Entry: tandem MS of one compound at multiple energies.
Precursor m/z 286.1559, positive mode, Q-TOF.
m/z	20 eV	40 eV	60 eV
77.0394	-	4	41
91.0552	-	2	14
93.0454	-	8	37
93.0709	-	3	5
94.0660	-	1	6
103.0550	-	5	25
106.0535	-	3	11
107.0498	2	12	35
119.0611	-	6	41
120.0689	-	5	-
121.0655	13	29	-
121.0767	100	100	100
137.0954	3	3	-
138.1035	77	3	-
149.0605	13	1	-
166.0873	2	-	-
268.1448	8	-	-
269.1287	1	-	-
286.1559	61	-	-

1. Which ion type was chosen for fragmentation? [M+H]+
2. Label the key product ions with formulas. 149.0605 C9H9O2+; 138.1035 C7H12N3+; 121.0767 C7H9N2+; 121.0655 C8H9O+; 119.0611 C7H7N2+; 107.0498 C7H7O+; 106.0535 C6H6N2+; 103.0550 C8H7+
3. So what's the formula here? C16H19N3O2
4. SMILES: Cc1nccnc1C(C)NC(=O)CCc1cccc(O)c1
